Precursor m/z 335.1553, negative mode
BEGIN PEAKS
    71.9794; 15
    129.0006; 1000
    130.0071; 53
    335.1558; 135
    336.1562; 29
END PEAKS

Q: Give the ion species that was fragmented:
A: [M-H]-
Q: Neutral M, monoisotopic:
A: 336.1620
Q: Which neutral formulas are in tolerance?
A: C9H24N10S2 (-0.3 ppm), C16H24N4O2S (+1.7 ppm), C13H28N4O2S2 (-8.3 ppm), C16H29FO2S2 (+9.7 ppm); 43 CHNOPSFCl formulas within 10 ppm
Q: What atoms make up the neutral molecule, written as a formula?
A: C16H24N4O2S
Q: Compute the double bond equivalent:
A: 7
Q: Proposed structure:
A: CC(Sc1n[nH]c(=O)n1C)C(=O)NC12CC3CC(CC(C3)C1)C2
Q: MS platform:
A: Bruker timsTOF Pro 2
Q: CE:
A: 40 eV
Q: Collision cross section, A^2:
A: 183.8
